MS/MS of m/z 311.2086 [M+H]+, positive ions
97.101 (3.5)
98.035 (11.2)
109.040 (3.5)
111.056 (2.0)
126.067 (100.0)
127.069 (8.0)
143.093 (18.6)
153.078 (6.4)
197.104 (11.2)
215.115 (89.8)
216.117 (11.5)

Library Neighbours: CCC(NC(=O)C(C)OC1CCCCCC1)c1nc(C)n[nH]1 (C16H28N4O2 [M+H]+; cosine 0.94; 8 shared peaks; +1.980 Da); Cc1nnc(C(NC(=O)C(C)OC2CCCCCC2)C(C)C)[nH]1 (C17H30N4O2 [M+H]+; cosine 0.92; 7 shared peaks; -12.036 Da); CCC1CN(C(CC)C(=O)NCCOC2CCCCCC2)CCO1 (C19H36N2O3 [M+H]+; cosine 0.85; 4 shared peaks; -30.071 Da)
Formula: C15H26N4O3
Precursor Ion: C15H27N4O3+
Smiles: CC(OC1CCCCCC1)C(=O)NCCCc1nc(=O)[nH][nH]1
Instrument: Bruker timsTOF Pro 2
Collision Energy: stepped 20/40/60 eV
Ccs: 184.4
